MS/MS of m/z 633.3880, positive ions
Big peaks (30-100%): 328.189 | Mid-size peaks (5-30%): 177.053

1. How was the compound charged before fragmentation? [2M+Na]+
2. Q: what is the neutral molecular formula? C18H27NO3
3. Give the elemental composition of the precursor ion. C36H54N2NaO6+
4. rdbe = 6
5. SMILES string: O=C(O)CC1(CC(=O)N2CCCC3(CC=CCC3)C2)CCC1
6. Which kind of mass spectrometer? Bruker timsTOF Pro 2
7. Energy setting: 40 eV
8. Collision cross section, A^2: 250.8
